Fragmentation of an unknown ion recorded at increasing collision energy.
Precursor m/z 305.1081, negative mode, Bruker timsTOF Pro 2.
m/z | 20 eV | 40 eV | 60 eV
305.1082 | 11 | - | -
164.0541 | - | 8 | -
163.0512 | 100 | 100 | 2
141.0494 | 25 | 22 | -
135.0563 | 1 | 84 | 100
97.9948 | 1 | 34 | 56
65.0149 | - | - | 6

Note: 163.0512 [C8H7N2O2-] is the top peak at low CE, replaced by 135.0563 [C7H7N2O-] once the energy is high.
Precursor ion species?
[M-H]-
What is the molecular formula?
C14H18N4O2S
Q: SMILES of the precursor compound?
Cc1nc(C)c(CC(=O)Nc2nc(C(C)C)cs2)c(=O)[nH]1
